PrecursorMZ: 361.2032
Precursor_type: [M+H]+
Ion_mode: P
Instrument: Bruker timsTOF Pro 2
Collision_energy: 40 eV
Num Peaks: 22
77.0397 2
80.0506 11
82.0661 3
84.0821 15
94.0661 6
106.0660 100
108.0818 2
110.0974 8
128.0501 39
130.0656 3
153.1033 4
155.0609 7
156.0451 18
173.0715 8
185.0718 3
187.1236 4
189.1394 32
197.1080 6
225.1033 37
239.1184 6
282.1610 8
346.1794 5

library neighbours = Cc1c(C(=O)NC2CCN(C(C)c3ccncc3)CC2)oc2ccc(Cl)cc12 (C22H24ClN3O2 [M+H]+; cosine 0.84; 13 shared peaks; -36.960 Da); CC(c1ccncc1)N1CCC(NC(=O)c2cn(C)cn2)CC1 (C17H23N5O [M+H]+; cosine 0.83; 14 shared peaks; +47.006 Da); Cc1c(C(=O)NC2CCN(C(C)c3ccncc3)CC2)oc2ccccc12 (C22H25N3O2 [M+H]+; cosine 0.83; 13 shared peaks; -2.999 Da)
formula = C22H24N4O
rdbe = 13
smiles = CC(c1ccncc1)N1CCC(NC(=O)c2nccc3ccccc23)CC1
name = N-{1-[1-(pyridin-4-yl)ethyl]piperidin-4-yl}isoquinoline-1-carboxamide
